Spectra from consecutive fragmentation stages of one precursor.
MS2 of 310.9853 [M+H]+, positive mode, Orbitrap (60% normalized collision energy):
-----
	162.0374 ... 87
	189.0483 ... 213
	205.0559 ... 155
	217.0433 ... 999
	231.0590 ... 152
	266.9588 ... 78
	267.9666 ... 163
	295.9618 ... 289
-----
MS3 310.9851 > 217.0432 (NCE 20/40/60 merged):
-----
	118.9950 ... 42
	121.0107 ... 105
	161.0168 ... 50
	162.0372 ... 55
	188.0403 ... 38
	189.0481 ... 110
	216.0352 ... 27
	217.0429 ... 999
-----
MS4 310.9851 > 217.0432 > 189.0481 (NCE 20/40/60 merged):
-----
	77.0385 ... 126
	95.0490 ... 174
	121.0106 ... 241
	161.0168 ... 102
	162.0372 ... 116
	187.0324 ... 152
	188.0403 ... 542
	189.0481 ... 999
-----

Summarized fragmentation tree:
C12H12BrN2OS+ -(CH3Br)-> C11H9N2OS+ -(CO)-> C10H9N2S+
1. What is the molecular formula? C12H11BrN2OS
2. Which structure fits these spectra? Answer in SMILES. C12=NCCN1C(c1ccc(OC)c(Br)c1)=CS2
3. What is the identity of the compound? 3-(3-bromo-4-methoxyphenyl)-5,6-dihydroimidazo[2,1-b][1,3]thiazole
